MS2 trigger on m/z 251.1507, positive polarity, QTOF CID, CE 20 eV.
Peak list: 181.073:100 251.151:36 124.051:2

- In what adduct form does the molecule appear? [M+H]+
- Deduce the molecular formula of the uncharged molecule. C12H18N4O2
- MS2 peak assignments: 181.073 C7H9N4O2+
- Anyone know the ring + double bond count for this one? 6
- Identify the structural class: Organoheterocyclic compounds > Imidazopyrimidines
- Functional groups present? imidazole, pyrimidine
- Propose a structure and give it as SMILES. CC(C)CCn1cnc2c1c(=O)n(C)c(=O)n2C
- Known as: Theophylline, 7-isopentyl-
